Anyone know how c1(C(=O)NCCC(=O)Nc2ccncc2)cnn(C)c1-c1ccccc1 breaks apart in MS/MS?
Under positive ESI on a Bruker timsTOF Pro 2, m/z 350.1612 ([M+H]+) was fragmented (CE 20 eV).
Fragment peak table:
# mid-size peaks
256.108 [C14H14N3O2+]
# big peaks
95.061 [C5H7N2+], 149.072 [C8H9N2O+], 185.072 [C11H9N2O+], 350.161 [C19H20N5O2+]
Collision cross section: 189.0
